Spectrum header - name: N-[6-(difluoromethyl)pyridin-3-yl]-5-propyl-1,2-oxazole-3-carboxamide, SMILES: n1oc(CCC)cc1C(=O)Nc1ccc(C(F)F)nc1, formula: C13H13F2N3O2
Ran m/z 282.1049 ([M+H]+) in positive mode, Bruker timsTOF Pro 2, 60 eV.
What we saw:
- 30-100%: 151.0310; 96.0250
- 5-30%: 123.0357 [C6H4FN2+]; 76.0186 [C5H2N+]
- 0-5%: 171.0370 [C7H5F2N2O+]; 103.0294 [C6H3N2+]; 75.0111
